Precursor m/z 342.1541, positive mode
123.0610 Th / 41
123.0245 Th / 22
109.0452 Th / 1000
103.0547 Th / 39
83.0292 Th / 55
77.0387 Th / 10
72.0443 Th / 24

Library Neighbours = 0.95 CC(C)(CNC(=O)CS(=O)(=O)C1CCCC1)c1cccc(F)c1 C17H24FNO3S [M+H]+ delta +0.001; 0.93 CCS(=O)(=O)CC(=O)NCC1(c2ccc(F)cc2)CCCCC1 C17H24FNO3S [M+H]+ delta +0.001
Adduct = [M+H]+
Formula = C17H24FNO3S
Fragments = 123.0610 C8H8F+; 109.0452 C7H6F+; 103.0547 C8H7+
Rdbe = 6
Groups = amide, sulfone, benzene ring, aryl fluoride
Smiles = CC(C)(CNC(=O)CS(=O)(=O)C1CCCC1)c1ccc(F)cc1
Name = 2-(cyclopentanesulfonyl)-N-[2-(4-fluorophenyl)-2-methylpropyl]acetamide
Instrument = Bruker timsTOF Pro 2
Collision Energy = 60 eV
Ccs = 179.7
